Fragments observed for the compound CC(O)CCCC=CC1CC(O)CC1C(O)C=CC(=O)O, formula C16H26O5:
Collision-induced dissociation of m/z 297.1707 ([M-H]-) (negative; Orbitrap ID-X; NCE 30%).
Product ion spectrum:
Intense: 57.0345 [C3H5O-] 83.0502 [C5H7O-] 179.1440 [C12H19O-] 235.1696 [C15H23O2-] 297.1692 [C16H25O5-]
Moderate: 41.0032 [C2HO-] 43.0188 [C2H3O-] 81.0346 [C5H5O-] 95.0502 [C6H7O-] 97.0659 [C6H9O-] 99.0088 [C4H3O3-] 101.0245 [C4H5O3-] 113.0608 [C6H9O2-] 139.0765 [C8H11O2-] 195.1387 [C12H19O2-] 197.1544 [C12H21O2-]
